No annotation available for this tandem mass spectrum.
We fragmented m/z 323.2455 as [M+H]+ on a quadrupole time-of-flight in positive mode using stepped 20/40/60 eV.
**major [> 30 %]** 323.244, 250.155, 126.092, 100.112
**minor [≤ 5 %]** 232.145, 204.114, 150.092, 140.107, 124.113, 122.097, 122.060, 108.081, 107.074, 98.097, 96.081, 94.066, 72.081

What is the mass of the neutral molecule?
322.2369
State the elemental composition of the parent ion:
C17H31N4O2+
Major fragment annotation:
250.155 C13H20N3O2+; 126.092 C7H12NO+; 100.112 C6H14N+
The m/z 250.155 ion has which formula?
C13H20N3O2+
What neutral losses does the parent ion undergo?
C4H11N (diethylamine) to 250.155
Formula:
C17H30N4O2
What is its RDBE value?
5
Predicted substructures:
alcohol, tertiary amine, piperidine
Please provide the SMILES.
CCN(CC)CCN1CCCC(O)(Cc2nc(C3CC3)no2)C1
What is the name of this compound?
3-[(3-cyclopropyl-1,2,4-oxadiazol-5-yl)methyl]-1-[2-(diethylamino)ethyl]piperidin-3-ol
